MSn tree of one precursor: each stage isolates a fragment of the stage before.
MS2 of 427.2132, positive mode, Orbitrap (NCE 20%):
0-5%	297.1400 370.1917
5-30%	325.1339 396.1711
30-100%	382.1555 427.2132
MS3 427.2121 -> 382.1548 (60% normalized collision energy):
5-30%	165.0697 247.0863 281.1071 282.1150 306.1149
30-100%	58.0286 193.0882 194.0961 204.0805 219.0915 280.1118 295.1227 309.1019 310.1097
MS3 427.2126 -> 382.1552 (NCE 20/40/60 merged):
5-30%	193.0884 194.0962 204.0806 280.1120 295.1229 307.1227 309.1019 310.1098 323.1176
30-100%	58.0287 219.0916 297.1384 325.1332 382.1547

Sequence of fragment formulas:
C26H27N4O2+ -(C2H7N)-> C24H20N3O2+
C26H27N4O2+ -(C2H7N)-> C24H20N3O2+
By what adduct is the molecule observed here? [M+H]+
Based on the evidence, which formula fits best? C26H26N4O2
What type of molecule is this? Organoheterocyclic compounds > Indoles and derivatives > Indolecarboxylic acids and derivatives
Compound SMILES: CNC(=O)c1ccc2c(C(=Nc3cccc(CN(C)C)c3)c3ccccc3)c(O)[nH]c2c1
What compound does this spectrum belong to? MEK inhibitor
